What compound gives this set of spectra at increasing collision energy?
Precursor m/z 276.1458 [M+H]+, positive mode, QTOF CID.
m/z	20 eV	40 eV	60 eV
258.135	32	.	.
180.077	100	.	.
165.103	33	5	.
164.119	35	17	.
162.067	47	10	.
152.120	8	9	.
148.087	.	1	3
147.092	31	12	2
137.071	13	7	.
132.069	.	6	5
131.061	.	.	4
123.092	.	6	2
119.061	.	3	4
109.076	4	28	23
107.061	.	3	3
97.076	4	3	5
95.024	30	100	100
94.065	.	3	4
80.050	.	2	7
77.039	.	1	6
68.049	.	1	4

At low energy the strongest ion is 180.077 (C8H10N3O2+), but at high energy 95.024 (C4H3N2O+) outgrows it.
Assign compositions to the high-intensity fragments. 258.135 C13H16N5O+, 180.077 C8H10N3O2+, 165.103 C9H13N2O+, 164.119 C9H14N3+, 162.067 C8H8N3O+, 147.092 C9H11N2+, 137.071 C7H9N2O+, 109.076 C6H9N2+
Chemical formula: C13H17N5O2
Translate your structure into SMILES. Cc1nn(C)cc1C1OCCC1NC(=O)c1cc[nH]n1
